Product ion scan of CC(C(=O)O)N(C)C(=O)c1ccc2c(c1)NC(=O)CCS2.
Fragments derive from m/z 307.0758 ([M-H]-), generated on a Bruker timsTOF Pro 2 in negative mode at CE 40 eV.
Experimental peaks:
122.009: 0.058 [C6H4NS-], 144.046: 0.039 [C9H6NO-], 148.994: 0.330 [C7H3NOS-], 150.002: 0.077 [C7H4NOS-], 163.010: 0.074 [C8H5NOS-], 176.017: 0.093, 177.025: 0.265, 178.034: 0.822 [C9H8NOS-], 205.007: 0.058 [C9H5N2O2S-], 207.023: 0.183 [C9H7N2O2S-], 207.060: 0.431 [C10H11N2OS-], 218.014: 0.064, 219.023: 0.110, 233.039: 0.425 [C11H9N2O2S-], 235.055: 1.000 [C11H11N2O2S-], 261.070: 0.029 [C13H13N2O2S-]
CCS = 175.6
